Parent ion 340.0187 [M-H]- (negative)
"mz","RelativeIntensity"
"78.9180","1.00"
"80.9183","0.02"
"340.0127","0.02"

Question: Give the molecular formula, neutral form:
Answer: C14H16BrNO4
Question: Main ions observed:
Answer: 78.9180 Br-
Question: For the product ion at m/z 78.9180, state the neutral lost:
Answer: C14H15NO4
Question: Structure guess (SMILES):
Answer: COc1cc(Br)ccc1C(=O)N1CCC(C)(C(=O)O)C1
Question: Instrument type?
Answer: Bruker timsTOF Pro 2
Question: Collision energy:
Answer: 40 eV
Question: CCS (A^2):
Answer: 250.0
